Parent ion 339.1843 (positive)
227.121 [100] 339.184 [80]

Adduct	[M+H]+
Candidate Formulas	C16H26N4O2S (-1.8 ppm), C15H30O6S (+2.1 ppm), C16H23FN4O3 (+4.7 ppm); 16 CHNOPSFCl formulas within 5 ppm
Formula	C16H26N4O2S
Fragments	227.121 C11H19N2OS+
Smiles	CC(C)c1noc(CN2CCCC(C(=O)N3CCSCC3)C2)n1
Instrument	Orbitrap ID-X
Collision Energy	NCE 20
